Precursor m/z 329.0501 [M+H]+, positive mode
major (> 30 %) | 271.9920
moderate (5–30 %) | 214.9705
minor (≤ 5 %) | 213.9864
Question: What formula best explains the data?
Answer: C13H17BrN2O3
Question: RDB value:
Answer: 6
Question: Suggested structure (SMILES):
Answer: COc1cc(CNC2CC2)cc(Br)c1OCC(N)=O
Question: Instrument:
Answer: Orbitrap ID-X
Question: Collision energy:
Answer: NCE 15
